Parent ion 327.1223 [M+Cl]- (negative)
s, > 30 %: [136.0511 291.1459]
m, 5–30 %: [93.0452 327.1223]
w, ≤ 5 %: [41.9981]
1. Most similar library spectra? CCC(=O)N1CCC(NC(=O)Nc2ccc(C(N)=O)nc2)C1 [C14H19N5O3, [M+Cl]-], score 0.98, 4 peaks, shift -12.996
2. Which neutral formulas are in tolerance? C14H28O2S2 (-0.6 ppm), C8H21N8O2P (+1.3 ppm), C12H22F2N4S (-1.5 ppm), C14H20N4O3 (-2.2 ppm); 8 CHNOPSFCl formulas within 5 ppm
3. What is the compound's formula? C14H20N4O3
4. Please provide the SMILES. CC1(C)CC(NC(=O)Nc2ccc(C(N)=O)nc2)CCO1
5. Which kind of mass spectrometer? Orbitrap ID-X
6. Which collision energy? merged NCE 15/20/60
